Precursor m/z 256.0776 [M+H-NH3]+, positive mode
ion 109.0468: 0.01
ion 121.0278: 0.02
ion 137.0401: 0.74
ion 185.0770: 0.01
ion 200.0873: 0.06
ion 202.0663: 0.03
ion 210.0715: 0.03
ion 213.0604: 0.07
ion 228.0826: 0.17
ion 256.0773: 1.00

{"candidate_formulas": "C17H17ClO (+0.3 ppm), C15H13FN2O2 (+2.8 ppm), C11H22Cl2O3 (+8.4 ppm), C10H16N4O3S (+9.4 ppm); 29 CHNOPSFCl formulas within 10 ppm", "formula": "C15H13FN2O2", "fragments": "228.0826 C14H11FNO+; 213.0604 C13H8FNO+; 137.0401 C8H6FO+", "neutral_losses": "CO (carbon monoxide) to 228.0826", "groups": "amide; benzene ring; aryl fluoride", "smiles": "Cc1c(F)cccc1C(=O)Nc1cccc(C(N)=O)c1", "name": "N-(3-carbamoylphenyl)-3-fluoro-2-methylbenzamide", "instrument": "Bruker timsTOF Pro 2", "collision_energy": "20 eV", "ccs": "159.1"}
